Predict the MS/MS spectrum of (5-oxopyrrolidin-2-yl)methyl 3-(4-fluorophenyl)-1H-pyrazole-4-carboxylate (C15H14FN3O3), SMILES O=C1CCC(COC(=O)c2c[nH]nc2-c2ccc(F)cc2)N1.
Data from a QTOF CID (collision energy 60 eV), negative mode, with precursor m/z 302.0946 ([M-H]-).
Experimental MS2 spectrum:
65.999	14	C3NO-
82.030	15	C4H4NO-
84.009	84	C3H2NO2-
112.041	100	C5H6NO2-
114.057	6	C5H8NO2-
131.031	4
132.037	17
132.042	3
133.046	20
159.025	4
161.052	35	C9H6FN2-
189.045	3
189.050	4	C10H6FN2O-
Ion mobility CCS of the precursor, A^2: 172.8
